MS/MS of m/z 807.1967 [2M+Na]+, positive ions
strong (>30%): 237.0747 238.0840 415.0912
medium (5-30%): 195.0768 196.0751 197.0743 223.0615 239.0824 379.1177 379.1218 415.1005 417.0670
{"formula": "C21H17ClN4O2", "fragments": "237.0747 C11H10N4NaO+", "name": "2-[(4-chloronaphthalen-1-yl)oxy]-N-[3-(4-methyl-4H-1,2,4-triazol-3-yl)phenyl]acetamide", "smiles": "Cn1cnnc1-c1cccc(NC(=O)COc2ccc(Cl)c3ccccc23)c1", "instrument": "Bruker timsTOF Pro 2", "collision_energy": "60 eV", "ccs": "269.9"}
